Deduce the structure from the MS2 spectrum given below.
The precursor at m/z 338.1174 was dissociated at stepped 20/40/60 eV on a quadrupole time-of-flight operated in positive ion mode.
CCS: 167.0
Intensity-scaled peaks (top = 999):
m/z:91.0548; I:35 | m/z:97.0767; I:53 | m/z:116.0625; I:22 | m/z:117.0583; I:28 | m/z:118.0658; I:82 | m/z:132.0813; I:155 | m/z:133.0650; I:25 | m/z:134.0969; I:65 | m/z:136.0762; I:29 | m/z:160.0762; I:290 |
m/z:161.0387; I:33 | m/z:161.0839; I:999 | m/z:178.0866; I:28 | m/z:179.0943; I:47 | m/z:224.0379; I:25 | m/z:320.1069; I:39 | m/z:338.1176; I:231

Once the [M+H]+ adduct is accounted for, M = 338.1174 - 1.0073 = 337.1101 Da.
Taking C15H19N3O4S from the 68 candidates at 10 ppm (+1.5 ppm error, RDBE 8).
Product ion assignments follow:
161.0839 C10H11NO+, loss of C5H9N2O3S
160.0762 C10H10NO+, loss of C5H10N2O3S
134.0969 C9H12N+, loss of C6H8N2O4S
132.0813 C9H10N+, loss of C6H10N2O4S
118.0658 C8H8N+, loss of C7H12N2O4S
This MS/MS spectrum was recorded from Cc1cnn(C)c1S(=O)(=O)N(C)c1cccc(CCC(=O)O)c1, which has the formula C15H19N3O4S.
